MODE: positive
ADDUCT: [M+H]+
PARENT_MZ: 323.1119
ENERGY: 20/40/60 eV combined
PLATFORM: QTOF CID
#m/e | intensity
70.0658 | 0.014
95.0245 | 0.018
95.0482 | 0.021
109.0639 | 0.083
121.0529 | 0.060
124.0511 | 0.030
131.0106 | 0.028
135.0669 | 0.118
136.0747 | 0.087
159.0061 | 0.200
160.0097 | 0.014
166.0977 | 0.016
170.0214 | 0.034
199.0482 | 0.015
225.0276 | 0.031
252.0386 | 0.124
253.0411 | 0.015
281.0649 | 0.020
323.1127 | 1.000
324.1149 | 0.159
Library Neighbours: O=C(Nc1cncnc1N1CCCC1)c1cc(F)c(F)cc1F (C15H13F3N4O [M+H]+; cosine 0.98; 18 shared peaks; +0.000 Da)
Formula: C15H13F3N4O
Smiles: O=C(Nc1cncnc1N1CCCC1)c1ccc(F)c(F)c1F
